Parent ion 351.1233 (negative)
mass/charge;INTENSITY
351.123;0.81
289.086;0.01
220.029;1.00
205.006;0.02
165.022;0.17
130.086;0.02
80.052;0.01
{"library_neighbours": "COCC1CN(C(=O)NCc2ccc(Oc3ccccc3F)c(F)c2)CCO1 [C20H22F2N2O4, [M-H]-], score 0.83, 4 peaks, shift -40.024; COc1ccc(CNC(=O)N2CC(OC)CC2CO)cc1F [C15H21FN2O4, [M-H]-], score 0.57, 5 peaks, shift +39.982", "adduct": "[M-H]-", "formula": "C16H21ClN4O3", "fragments": "220.029 C10H7ClN3O-", "smiles": "COCC1CN(C(=O)NCc2nc3cccc(Cl)c3n2C)CCO1", "name": "N-[(7-chloro-1-methyl-1H-1,3-benzodiazol-2-yl)methyl]-2-(methoxymethyl)morpholine-4-carboxamide", "instrument": "Bruker timsTOF Pro 2", "collision_energy": "20 eV", "ccs": "186.6"}
